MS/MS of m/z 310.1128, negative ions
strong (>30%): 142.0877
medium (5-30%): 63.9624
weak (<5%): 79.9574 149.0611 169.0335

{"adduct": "[M-H]-", "formula": "C15H21NO4S", "smiles": "c1cc(C)cc(CS(=O)(=O)N2CCCC2(CC)C(=O)O)c1", "instrument": "Orbitrap ID-X", "collision_energy": "30% (normalized)"}
